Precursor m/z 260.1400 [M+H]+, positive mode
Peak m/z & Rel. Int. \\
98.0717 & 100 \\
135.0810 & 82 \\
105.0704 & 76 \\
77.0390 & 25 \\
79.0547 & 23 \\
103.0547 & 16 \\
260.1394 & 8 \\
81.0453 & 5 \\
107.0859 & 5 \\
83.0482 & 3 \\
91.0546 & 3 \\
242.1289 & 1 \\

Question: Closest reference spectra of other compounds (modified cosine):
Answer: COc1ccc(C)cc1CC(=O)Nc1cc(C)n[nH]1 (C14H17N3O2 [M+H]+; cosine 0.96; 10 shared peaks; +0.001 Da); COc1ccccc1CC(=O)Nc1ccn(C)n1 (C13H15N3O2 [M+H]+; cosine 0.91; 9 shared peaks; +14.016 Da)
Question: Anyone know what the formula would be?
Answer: C14H17N3O2
Question: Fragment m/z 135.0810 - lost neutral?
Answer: C5H7N3O
Question: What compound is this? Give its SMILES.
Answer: Cn1ccc(NC(=O)Cc2cc(C)ccc2OC)n1
Question: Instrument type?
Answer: Bruker timsTOF Pro 2
Question: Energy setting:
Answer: 20/40/60 eV combined
Question: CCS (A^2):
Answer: 160.6
